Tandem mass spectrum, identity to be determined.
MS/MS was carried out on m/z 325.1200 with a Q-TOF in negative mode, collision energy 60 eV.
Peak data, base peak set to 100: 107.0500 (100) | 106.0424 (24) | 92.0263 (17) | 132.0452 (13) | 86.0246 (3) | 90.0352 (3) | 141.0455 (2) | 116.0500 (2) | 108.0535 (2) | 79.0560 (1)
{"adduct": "[M-H]-", "formula": "C18H18N2O4", "name": "2-hydroxy-4-methyl-N-{[3-(2-oxo-1,3-oxazolidin-3-yl)phenyl]methyl}benzamide", "smiles": "Cc1ccc(C(=O)NCc2cccc(N3CCOC3=O)c2)c(O)c1"}
